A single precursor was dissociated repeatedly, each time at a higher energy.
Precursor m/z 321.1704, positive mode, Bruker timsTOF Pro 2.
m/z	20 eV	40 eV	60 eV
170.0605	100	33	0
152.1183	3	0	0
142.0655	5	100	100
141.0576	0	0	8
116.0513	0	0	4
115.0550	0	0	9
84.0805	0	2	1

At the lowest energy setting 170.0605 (C11H8NO+) is the base peak; at the highest, 142.0655 (C10H8N+) is.
Adduct	[M+H]+
Fragments	170.0605 C11H8NO+; 142.0655 C10H8N+
Formula	C19H20N4O
Smiles	O=C(Cc1cccc2cccnc12)N1CCCC(n2cccn2)C1
